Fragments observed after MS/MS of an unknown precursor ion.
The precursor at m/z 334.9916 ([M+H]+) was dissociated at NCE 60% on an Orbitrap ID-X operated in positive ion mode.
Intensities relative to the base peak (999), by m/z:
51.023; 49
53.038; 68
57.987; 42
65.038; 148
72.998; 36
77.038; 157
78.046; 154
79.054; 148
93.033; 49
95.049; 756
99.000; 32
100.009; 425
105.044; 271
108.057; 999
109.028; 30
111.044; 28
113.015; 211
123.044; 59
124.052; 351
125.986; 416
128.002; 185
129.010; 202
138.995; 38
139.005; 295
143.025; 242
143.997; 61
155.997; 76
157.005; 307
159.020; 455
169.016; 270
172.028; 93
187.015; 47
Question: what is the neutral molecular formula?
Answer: C11H11ClN2O4S2
Question: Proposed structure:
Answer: COc1cc(S(=O)(=O)Nc2nccs2)c(OC)cc1Cl
Question: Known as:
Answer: 4-chloro-2,5-dimethoxy-N-(1,3-thiazol-2-yl)benzenesulfonamide
